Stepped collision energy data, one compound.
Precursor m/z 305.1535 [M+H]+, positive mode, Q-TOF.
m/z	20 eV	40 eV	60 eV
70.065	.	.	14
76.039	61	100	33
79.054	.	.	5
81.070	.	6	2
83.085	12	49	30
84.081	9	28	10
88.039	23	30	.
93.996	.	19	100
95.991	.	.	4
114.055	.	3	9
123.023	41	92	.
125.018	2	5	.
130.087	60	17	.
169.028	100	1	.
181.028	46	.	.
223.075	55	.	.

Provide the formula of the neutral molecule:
C13H24N2O4S
What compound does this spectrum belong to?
2-{[cyclohexyl(methyl)sulfamoyl](cyclopropylmethyl)amino}acetic acid
Structure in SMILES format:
CN(C1CCCCC1)S(=O)(=O)N(CC(=O)O)CC1CC1
